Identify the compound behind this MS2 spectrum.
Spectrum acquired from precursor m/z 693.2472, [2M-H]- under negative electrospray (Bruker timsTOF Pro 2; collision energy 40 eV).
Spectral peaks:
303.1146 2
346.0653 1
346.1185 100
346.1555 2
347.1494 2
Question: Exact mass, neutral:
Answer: 347.1270
Question: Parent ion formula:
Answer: C40H33N6O6-
Question: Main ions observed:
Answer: 346.1185 C20H16N3O3-
Question: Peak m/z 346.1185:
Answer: C20H16N3O3-
Question: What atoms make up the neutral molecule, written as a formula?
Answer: C20H17N3O3
Question: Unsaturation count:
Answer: 14
Question: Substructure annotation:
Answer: amide, benzene ring, pyridine
Question: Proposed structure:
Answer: CC(=O)Nc1cccc(NC(=O)c2cccc(Oc3ccncc3)c2)c1
